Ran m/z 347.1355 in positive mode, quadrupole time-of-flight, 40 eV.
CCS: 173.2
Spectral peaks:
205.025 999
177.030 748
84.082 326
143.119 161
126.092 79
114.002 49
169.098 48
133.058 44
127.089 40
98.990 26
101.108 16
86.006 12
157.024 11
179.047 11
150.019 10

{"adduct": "[M+H]+", "diagnostic_ions": "84.082 = tetrahydropyridinium (piperidine type)", "formula": "C14H20F2N4O2S", "groups": "amide, piperidine, thiazole", "smiles": "CC(=O)NC1CCCN(C(=O)Cc2csc(NCC(F)F)n2)C1"}
